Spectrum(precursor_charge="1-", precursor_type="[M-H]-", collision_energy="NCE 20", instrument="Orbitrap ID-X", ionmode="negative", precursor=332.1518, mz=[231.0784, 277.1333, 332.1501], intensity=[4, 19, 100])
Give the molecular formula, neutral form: C19H19N5O. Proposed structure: COCCCNc1nc2c(-c3ccccc3)nnn2c2ccccc12.
